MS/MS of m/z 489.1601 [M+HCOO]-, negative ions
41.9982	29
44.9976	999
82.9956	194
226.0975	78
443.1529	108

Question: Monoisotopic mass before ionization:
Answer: 444.1620
Question: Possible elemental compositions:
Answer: C17H25F5N4O2S (+0.1 ppm), C25H24N4O2S (-0.2 ppm), C10H25F4N8O5P (-0.6 ppm), C16H31Cl2FN6OS (-5.0 ppm); 114 CHNOPSFCl formulas within 5 ppm
Question: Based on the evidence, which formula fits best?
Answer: C25H24N4O2S
Question: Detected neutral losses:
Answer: CH2O2 (formic acid from the adduct) to 443.1529
Question: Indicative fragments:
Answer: 41.9982 = cyanate
Question: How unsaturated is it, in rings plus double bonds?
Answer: 16
Question: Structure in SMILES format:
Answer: CCC(NC(=O)c1ccc2c(c1)nc1n2CCN(Cc2ccccc2)C1=O)c1cccs1
Question: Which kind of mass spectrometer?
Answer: Orbitrap ID-X, MSn scans merged into one pseudo-MS2
Question: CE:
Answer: NCE 15/20/40/60 merged
